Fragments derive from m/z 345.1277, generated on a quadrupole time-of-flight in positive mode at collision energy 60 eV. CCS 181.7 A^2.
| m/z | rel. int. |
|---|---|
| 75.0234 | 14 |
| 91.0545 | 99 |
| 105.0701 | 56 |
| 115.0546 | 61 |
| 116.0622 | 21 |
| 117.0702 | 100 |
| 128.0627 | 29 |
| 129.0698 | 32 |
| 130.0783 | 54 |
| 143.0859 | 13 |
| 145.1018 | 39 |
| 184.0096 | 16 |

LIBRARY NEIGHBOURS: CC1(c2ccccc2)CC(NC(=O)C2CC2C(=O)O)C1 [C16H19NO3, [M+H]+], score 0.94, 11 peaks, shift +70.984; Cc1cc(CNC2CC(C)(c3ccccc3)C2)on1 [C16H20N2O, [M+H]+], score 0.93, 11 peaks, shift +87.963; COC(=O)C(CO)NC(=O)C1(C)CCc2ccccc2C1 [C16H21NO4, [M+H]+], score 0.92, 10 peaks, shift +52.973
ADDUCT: [M+H]+
FORMULA: C18H20N2O3S
FRAGMENTS: 130.0783 C10H10+; 117.0702 C9H9+; 115.0546 C9H7+; 105.0701 C8H9+; 91.0545 C7H7+
RDBE: 10
SMILES: NS(=O)(=O)c1cccc(C(=O)NCC2CCCc3ccccc32)c1
